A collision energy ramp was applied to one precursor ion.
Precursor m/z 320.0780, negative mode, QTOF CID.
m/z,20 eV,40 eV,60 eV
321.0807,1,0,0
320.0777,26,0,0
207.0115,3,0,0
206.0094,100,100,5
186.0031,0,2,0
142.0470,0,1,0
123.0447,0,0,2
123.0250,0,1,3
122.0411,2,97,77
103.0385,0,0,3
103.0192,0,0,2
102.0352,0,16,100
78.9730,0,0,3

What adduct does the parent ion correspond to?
[M-H]-
Assign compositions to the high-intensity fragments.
206.0094 C7H6F2NO2S-
Which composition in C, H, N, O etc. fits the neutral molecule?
C13H17F2NO4S
Name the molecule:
2-{[4-(difluoromethyl)benzenesulfonamido]methyl}-2-methylbutanoic acid
Tentative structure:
CCC(C)(CNS(=O)(=O)c1ccc(C(F)F)cc1)C(=O)O
